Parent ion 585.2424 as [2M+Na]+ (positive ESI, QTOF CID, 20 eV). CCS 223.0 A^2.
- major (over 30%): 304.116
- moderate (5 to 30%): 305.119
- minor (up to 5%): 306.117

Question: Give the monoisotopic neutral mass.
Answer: 281.1263
Question: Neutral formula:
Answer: C14H19NO5
Question: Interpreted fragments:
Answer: 304.116 C14H19NNaO5+
